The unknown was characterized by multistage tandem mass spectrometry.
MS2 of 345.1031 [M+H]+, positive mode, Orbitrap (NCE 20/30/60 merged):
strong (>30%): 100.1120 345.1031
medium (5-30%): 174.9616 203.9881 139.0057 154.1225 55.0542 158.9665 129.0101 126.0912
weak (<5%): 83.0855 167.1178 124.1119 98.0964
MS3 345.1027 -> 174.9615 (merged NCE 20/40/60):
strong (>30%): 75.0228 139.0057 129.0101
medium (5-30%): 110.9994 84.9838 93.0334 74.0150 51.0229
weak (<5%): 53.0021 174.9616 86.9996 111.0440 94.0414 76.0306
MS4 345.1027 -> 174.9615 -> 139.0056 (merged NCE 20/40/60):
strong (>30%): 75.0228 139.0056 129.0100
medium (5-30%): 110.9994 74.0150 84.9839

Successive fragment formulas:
C15H22ClN2O3S+ -(C9H18N2O)-> C6H4ClO2S+
1. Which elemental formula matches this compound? C15H21ClN2O3S
2. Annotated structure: CC1CCN(C(=O)CCNS(=O)(=O)c2ccc(Cl)cc2)CC1
